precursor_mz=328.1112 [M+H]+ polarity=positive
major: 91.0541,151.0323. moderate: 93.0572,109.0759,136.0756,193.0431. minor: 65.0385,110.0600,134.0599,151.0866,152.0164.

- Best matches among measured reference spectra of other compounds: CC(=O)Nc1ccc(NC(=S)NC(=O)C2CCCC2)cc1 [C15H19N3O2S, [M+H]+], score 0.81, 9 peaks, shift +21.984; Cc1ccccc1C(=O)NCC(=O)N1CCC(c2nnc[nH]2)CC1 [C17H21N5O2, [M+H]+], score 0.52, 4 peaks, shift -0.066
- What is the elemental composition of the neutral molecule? C17H17N3O2S
- Which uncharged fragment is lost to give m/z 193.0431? C8H9NO
- Structure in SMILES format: CC(=O)Nc1cccc(NC(=S)NC(=O)Cc2ccccc2)c1
- Instrument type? Orbitrap ID-X
- Which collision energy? NCE 60
